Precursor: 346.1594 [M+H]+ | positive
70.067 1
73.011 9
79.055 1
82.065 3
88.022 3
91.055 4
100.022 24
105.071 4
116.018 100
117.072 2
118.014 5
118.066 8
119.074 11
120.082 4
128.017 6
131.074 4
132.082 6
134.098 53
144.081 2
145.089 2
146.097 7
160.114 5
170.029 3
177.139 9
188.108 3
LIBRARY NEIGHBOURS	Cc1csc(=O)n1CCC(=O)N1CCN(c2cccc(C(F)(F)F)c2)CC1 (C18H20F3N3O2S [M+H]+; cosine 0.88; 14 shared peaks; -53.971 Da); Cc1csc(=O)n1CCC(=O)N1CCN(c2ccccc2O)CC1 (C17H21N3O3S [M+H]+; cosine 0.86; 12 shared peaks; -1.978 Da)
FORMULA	C18H23N3O2S
FRAGMENTS	177.139 C11H17N2+, 146.097 C10H12N+, 134.098 C9H12N+, 132.082 C9H10N+, 119.074 C8H9N+, 118.066 C8H8N+, 116.018 C4H6NOS+, 100.022 C4H6NS+
GROUPS	amide, aniline nitrogen, benzene ring, piperazine, thiazole
SMILES	Cc1cccc(N2CCN(C(=O)CCn3c(C)csc3=O)CC2)c1
INSTRUMENT	Bruker timsTOF Pro 2
COLLISION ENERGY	60 eV
CCS	176.4
